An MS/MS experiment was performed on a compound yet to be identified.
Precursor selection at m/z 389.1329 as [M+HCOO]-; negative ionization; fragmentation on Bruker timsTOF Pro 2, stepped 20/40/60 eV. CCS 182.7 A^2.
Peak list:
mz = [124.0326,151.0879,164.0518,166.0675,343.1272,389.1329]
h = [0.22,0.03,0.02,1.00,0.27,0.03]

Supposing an [M+HCOO]- ion, M works out to 389.1329 - 44.9982 = 344.1347 Da.
Of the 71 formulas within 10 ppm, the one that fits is C16H19F3N2O3 (-0.2 ppm, RDBE 7).
Assign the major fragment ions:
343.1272 C16H18F3N2O3-, loss of formic acid from the adduct (CH2O2)
166.0675 C9H9FNO-, loss of C8H11F2NO4
124.0326 C7H5FO-, loss of C10H15F2N2O4
In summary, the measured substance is O=C(NC1CCC(OC(F)F)C1)N1CCOc2cc(F)ccc2C1, of composition C16H19F3N2O3.
